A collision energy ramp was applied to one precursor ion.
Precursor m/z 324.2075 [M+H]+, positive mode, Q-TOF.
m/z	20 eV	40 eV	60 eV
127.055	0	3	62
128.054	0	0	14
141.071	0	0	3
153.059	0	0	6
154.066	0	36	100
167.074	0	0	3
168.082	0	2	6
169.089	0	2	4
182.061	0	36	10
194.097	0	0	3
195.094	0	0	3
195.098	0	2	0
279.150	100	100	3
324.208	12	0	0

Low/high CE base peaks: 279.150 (C18H19N2O+) / 154.066 (C11H8N+).
Fragments: 279.150 C18H19N2O+, 182.061 C12H8NO+, 154.066 C11H8N+
Formula: C20H25N3O
Smiles: CN(C)CC1CCCCN1C(=O)c1cncc(-c2ccccc2)c1
Name: dimethyl({[1-(5-phenylpyridine-3-carbonyl)piperidin-2-yl]methyl})amine
